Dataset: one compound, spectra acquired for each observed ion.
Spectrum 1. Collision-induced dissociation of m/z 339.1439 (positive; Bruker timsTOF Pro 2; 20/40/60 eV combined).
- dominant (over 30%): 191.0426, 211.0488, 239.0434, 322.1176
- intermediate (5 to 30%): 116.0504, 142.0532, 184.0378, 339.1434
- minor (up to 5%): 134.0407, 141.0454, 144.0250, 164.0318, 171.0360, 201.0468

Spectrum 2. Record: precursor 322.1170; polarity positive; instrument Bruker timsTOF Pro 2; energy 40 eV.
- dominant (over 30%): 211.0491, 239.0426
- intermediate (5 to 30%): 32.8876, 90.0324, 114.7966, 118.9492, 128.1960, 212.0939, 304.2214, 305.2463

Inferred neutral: 338.1366 from 339.1439 as [M+H]+, 338.1363 from 322.1170 as [M+H-NH3]+
Which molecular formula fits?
C16H17F3N4O
Main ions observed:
from the [M+H-NH3]+ precursor, 239.0426 C11H6F3N2O+, 212.0939 C13H12N2O+, 211.0491 C10H6F3N2+, 90.0324 C6H4N+
2D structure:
C1CCC(N)CN1C(=O)c1cccc(-n2nccc2C(F)(F)F)c1
